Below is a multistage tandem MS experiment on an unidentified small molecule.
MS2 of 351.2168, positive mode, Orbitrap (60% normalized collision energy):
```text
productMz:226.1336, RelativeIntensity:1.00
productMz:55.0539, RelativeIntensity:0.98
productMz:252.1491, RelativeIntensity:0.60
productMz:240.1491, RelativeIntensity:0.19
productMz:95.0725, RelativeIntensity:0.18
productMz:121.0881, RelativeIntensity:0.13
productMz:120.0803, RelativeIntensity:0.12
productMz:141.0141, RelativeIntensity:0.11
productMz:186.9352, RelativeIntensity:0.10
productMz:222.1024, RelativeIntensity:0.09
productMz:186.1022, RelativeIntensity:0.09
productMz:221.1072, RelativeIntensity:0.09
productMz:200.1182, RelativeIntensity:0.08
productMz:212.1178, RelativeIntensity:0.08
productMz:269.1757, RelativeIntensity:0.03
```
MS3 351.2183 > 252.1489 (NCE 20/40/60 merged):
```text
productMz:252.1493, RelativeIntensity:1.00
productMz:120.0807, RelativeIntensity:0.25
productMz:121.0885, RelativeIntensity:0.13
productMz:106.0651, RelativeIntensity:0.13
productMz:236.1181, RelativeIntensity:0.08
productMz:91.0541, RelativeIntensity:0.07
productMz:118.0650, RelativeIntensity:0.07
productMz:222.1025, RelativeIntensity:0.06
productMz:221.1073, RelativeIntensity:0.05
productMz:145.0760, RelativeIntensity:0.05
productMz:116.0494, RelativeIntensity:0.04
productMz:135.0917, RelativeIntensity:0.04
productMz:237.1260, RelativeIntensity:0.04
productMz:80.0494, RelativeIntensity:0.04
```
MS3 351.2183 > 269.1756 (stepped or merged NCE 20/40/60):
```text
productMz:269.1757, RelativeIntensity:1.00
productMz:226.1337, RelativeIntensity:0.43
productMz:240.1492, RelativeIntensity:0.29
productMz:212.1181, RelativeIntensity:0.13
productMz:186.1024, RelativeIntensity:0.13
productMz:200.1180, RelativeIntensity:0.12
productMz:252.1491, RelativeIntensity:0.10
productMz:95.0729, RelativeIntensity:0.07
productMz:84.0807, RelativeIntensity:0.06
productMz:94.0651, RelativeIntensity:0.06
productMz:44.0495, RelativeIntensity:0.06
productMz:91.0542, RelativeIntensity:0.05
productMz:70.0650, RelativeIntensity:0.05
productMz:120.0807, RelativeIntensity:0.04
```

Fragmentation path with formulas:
C21H27N4O+ -(C5H9NO)-> C16H18N3+
C21H27N4O+ -(C5H6O)-> C16H21N4+
ADDUCT: [M+H]+
FORMULA: C21H26N4O
SMILES: Cc1ccccc1Nc1nccc(C2CCCN(C(=O)C3CCC3)C2)n1
